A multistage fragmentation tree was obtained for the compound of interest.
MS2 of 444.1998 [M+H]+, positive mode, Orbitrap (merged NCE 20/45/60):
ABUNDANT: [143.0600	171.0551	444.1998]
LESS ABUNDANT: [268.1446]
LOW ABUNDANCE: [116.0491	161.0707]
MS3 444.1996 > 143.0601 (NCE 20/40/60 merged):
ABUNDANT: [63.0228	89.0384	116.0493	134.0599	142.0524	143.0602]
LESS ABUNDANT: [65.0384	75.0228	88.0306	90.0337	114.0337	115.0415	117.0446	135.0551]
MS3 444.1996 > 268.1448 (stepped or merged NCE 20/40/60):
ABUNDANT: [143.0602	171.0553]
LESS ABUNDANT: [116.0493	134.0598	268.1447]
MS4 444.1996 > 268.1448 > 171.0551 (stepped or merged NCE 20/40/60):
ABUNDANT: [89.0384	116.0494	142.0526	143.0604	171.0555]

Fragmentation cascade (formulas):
C23H25F3N5O+ -(C14H18F3N3O)-> C9H7N2+
C23H25F3N5O+ -(C7H7F3N2)-> C16H18N3O+ -(C6H11N)-> C10H7N2O+
1. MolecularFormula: C23H24F3N5O
2. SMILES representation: CN(CC1CCN(C(=O)c2cccc(-n3cccn3)c2)CC1)c1cc(C(F)(F)F)ccn1
